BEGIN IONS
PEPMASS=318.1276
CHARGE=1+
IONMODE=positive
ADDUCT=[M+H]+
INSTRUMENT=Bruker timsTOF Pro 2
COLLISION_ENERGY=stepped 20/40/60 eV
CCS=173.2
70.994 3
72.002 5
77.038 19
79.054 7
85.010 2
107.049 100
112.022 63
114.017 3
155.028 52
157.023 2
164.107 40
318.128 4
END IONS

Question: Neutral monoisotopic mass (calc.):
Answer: 317.1198
Question: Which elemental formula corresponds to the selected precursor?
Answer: C16H20N3O2S+
Question: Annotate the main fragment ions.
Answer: 164.107 C10H14NO+, 155.028 C6H7N2OS+, 112.022 C5H6NS+, 107.049 C7H7O+, 79.054 C6H7+, 77.038 C6H5+
Question: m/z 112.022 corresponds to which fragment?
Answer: C5H6NS+
Question: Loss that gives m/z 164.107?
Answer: C6H6N2OS
Question: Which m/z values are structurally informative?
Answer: 77.038 = phenyl
Question: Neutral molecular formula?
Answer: C16H19N3O2S
Question: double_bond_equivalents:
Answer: 9
Question: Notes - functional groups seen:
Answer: phenol; urea; benzene ring; thiazole
Question: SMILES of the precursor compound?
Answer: Cc1csc(CNC(=O)N(Cc2cccc(O)c2)C2CC2)n1
